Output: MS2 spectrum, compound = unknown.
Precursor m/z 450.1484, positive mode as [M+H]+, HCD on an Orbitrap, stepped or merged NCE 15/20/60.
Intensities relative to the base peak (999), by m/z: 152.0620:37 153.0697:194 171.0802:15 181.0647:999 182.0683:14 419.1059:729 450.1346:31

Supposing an [M+H]+ ion, M works out to 450.1484 - 1.0073 = 449.1411 Da.
formula_candidates=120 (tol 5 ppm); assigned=C24H23N3O4S; error=+0.4 ppm; rdbe=15
Identify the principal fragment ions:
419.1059 C23H19N2O4S+, loss of methylamine (CH5N)
181.0647 C13H9O+, loss of C11H15N3O3S
153.0697 C12H9+, loss of C12H15N3O4S
152.0620 C12H8+, loss of C12H16N3O4S
Fragment-to-structure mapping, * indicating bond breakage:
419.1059 *C(=O)c1c(NC(=O)c2ccc(-c3ccccc3)cc2)sc2c1CCN(C(=O)OC)C2
181.0647 *C(=O)c1ccc(-c2ccccc2)cc1
153.0697 *c1ccc(-c2ccccc2)cc1
152.0620 *c1ccc(-c2ccccc2)cc1
Structure: C(=O)(Nc1sc2c(c1C(=O)NC)CCN(C(=O)OC)C2)c1ccc(-c2ccccc2)cc1 (C24H23N3O4S).
